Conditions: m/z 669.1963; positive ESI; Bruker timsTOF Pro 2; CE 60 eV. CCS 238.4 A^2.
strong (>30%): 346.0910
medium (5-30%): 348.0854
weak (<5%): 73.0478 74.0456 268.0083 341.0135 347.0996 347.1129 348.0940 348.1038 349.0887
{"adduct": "[2M+Na]+", "formula": "C15H18ClN3O3", "rdbe": "8"}
